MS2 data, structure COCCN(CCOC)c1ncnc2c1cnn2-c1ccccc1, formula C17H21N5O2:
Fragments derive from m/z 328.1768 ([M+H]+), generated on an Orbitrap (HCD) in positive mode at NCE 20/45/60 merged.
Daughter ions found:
#Product m/z	I(rel) [%]	Ion
59.0490	16	C3H7O+
211.0979	8
236.0932	5
238.1087	24
250.1088	7
264.1244	12
296.1507	53
328.1767	100
